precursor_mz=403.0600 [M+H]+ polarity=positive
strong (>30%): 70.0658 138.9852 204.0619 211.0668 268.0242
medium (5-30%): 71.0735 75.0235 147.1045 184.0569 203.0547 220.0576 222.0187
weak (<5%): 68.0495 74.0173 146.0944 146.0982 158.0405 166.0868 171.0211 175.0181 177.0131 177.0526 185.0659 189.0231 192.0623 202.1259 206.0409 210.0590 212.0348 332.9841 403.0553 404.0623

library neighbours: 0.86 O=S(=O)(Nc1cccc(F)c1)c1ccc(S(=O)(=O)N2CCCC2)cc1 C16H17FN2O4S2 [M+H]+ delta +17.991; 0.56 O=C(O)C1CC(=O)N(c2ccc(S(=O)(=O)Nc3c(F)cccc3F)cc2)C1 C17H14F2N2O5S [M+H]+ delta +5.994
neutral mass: 402.0520
candidate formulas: C16H16F2N2O4S2 (+1.9 ppm), C13H21Cl2F4O3P (-3.5 ppm), C16H11ClF4N4O2 (+5.1 ppm), C21H16F2O2S2 (-8.1 ppm); 259 CHNOPSFCl formulas within 10 ppm
formula: C16H16F2N2O4S2
fragments: 268.0242 C12H8F2NO2S+; 138.9852 C6H3O2S+; 71.0735 C4H9N+; 70.0658 C4H8N+
diagnostic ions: 70.0658 = pyrrolinium (proline/pyrrolidine immonium)
smiles: O=S(=O)(Nc1cc(F)cc(F)c1)c1ccc(S(=O)(=O)N2CCCC2)cc1
name: N-(3,5-difluorophenyl)-4-(pyrrolidine-1-sulfonyl)benzene-1-sulfonamide
instrument: Bruker timsTOF Pro 2
collision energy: 40 eV
ccs: 189.0
